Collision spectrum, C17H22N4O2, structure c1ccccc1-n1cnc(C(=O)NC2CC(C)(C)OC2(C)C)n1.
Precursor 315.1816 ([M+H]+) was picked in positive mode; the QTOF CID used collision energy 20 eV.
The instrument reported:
{"peaks": [[189.0777, 999], [297.1715, 642], [241.1089, 377], [315.1819, 333], [109.1015, 213], [259.1194, 168], [172.0509, 126], [257.1399, 89], [279.1612, 61], [228.1137, 32], [127.1121, 28], [239.1294, 24]]}
